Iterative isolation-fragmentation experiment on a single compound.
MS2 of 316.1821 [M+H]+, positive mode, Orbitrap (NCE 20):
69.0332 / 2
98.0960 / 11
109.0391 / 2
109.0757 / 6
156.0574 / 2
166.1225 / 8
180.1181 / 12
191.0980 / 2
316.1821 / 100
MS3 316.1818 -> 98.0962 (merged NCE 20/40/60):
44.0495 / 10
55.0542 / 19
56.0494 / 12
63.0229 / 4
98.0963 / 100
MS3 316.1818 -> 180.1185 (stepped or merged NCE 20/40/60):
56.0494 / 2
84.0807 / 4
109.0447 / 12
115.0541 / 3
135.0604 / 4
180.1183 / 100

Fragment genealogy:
C18H23FN3O+ -(C12H11FN2O)-> C6H12N+
C18H23FN3O+ -(C7H8N2O)-> C11H15FN+
formula	C18H22FN3O
smiles	Cc1n[nH]c(C)c1CC(=O)N1CCC(c2ccccc2F)CC1
